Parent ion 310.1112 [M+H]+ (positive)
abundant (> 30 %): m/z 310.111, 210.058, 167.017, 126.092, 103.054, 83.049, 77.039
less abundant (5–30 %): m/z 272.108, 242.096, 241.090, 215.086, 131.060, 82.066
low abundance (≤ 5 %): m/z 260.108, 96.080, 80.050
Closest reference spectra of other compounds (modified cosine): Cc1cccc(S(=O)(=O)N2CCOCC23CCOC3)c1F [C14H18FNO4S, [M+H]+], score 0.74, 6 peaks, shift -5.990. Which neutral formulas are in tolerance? C15H19NO4S (+1.4 ppm), C18H16ClN3 (+2.1 ppm), C10H20ClN5O2S (+4.2 ppm), C10H19F4NO3S (+5.6 ppm), C11H19NO9 (-6.7 ppm); 42 CHNOPSFCl formulas within 10 ppm. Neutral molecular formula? C15H19NO4S. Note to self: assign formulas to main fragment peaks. 210.058 C10H12NO2S+; 126.092 C7H12NO+; 103.054 C8H7+; 83.049 C5H7O+; 77.039 C6H5+. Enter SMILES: C=Cc1ccc(S(=O)(=O)N2CCOCC23CCOC3)cc1. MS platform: Bruker timsTOF Pro 2. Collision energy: stepped 20/40/60 eV. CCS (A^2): 166.0.
